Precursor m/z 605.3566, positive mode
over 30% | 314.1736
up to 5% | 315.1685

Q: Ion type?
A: [2M+Na]+
Q: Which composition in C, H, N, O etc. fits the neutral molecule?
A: C17H25NO3
Q: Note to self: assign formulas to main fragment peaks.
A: 314.1736 C17H25NNaO3+
Q: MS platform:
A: Bruker timsTOF Pro 2
Q: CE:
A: 20 eV
Q: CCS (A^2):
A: 239.1
